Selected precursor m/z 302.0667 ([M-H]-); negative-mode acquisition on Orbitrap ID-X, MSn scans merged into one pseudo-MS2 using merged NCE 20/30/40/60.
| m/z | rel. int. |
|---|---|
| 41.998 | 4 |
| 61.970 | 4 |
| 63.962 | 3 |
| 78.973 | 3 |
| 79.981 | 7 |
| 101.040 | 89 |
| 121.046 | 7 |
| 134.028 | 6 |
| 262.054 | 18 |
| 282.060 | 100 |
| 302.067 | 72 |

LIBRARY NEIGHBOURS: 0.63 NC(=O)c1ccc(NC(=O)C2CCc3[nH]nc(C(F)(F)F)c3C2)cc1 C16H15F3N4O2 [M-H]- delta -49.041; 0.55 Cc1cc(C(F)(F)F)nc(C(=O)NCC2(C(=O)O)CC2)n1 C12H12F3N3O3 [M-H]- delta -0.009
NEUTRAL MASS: 303.0741
CANDIDATE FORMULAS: C13H15F2NO3S (-0.3 ppm), C9H14N5O5P (+2.4 ppm), C11H10ClN9 (-2.6 ppm), C14H8F3N5 (+2.6 ppm); 25 CHNOPSFCl formulas within 5 ppm
FORMULA: C13H15F2NO3S
NEUTRAL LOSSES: FH (hydrogen fluoride) to 282.060
DIAGNOSTIC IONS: 41.998 = cyanate
GROUPS: amide, sulfonamide, benzene ring
SMILES: CC1(S(=O)(=O)NC(=O)C(F)(F)Cc2ccccc2)CC1
